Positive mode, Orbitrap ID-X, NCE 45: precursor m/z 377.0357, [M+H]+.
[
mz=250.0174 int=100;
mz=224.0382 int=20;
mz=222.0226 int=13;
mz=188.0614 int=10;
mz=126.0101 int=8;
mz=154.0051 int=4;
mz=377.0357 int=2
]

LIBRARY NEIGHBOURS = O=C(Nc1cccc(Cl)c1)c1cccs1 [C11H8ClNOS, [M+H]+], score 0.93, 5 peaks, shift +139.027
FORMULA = C17H11Cl2FN4O
SMILES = O=C(Nc1ccccc1Cl)c1ccc(Nc2nc(Cl)ncc2F)cc1
